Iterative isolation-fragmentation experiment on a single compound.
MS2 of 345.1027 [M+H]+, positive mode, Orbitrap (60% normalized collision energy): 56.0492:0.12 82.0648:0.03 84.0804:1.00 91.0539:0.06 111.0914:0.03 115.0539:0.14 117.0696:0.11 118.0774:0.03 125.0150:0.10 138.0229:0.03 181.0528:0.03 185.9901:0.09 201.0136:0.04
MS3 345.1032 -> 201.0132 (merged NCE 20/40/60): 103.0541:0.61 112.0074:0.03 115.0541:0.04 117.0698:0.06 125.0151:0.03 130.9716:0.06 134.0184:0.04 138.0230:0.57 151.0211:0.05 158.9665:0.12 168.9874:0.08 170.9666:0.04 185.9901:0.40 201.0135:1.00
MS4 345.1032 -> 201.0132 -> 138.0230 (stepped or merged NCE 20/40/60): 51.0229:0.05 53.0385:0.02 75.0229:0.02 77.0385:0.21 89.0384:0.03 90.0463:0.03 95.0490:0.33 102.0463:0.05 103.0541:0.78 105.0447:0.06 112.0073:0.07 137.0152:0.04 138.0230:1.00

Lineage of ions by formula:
C15H22ClN2O3S+ -(C6H12N2O2)-> C9H10ClOS+ -(CH3OS)-> C8H7Cl+
1. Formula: C15H21ClN2O3S
2. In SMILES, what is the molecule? C1CCCNC(=O)C1NS(=O)(=O)c1cc(C(C)C)ccc1Cl
